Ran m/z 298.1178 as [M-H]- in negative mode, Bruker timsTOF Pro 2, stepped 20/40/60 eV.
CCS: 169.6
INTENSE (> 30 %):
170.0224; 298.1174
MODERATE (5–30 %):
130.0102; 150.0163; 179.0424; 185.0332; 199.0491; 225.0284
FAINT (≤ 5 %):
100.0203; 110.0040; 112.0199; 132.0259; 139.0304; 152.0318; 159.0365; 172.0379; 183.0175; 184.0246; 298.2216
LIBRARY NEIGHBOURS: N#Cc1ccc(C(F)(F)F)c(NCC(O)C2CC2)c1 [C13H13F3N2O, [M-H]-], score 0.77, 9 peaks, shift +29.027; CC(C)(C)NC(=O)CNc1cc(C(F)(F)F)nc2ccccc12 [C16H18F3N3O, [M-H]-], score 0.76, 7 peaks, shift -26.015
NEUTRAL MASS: 299.1245
CANDIDATE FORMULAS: C10H22ClN3O5 (+0.9 ppm), C14H16F3N3O (+1.8 ppm), C17H15F2N3 (+5.6 ppm), C10H23FN3O2PS (+6.1 ppm); 32 CHNOPSFCl formulas within 10 ppm
FORMULA: C14H16F3N3O
FRAGMENTS: 225.0284 C10H4F3N2O-, 199.0491 C9H6F3N2-, 179.0424 C9H5F2N2-, 170.0224 C8H3F3N-, 150.0163 C8H2F2N-
RDBE: 7
NAME: N-tert-butyl-2-{[4-cyano-3-(trifluoromethyl)phenyl]amino}acetamide
SMILES: N(CC(=O)NC(C)(C)C)c1ccc(C#N)c(C(F)(F)F)c1
